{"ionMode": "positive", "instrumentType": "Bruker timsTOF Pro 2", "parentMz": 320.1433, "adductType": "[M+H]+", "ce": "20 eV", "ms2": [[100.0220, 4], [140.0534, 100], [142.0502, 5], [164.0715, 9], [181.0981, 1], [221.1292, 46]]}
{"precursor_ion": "C16H22N3O2S+", "fragments": "221.1292 C12H17N2O2+; 164.0715 C9H10NO2+; 140.0534 C7H10NS+; 100.0220 C4H6NS+", "formula": "C16H21N3O2S", "groups": "amide, secondary amine, benzene ring, thiazole", "smiles": "Cc1csc(C(C)(C)NCc2cccc(OCC(N)=O)c2)n1"}
